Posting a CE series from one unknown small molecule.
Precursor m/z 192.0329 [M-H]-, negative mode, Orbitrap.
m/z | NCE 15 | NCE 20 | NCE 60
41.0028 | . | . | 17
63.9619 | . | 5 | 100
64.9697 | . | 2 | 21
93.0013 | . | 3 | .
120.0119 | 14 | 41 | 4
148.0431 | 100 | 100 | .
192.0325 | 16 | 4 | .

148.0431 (C5H10NO2S-) is most intense at low collision energy but is overtaken by 63.9619 (O2S-) at high collision energy.
1. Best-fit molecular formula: C6H11NO4S
2. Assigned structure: CCS(=O)(=O)N1CC(C(=O)O)C1
